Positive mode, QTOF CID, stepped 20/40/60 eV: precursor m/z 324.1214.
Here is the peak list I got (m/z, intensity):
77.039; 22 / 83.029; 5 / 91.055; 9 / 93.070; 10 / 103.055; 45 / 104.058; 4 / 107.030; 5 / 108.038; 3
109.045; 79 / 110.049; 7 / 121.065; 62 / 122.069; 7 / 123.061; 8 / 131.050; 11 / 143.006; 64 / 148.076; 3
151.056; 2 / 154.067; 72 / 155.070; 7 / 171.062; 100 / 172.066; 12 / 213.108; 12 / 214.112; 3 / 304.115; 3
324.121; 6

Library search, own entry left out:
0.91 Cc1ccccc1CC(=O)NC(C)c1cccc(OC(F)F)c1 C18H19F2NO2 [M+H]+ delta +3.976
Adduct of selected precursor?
[M+H]+
Exact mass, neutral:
323.1133
Formula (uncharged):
C17H16F3NO2
Product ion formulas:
131.050 C9H7O+, 121.065 C8H9O+, 109.045 C7H6F+, 103.055 C8H7+, 77.039 C6H5+
Suggested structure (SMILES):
Fc1cccc(CC(=O)NC(C)c2cccc(OC(F)F)c2)c1
